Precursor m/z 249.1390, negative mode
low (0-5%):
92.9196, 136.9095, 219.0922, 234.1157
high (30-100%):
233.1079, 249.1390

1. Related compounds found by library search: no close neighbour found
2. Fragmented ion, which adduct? [M-H]-
3. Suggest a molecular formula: C17H18N2
4. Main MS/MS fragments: 233.1079 C16H13N2-
5. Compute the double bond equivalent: 10
6. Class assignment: Phenylbenzimidazoles
7. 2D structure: CC(C)(C)c1ccc(-c2nc3ccccc3[nH]2)cc1
8. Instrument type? Orbitrap ID-X
9. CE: NCE 20/60 merged
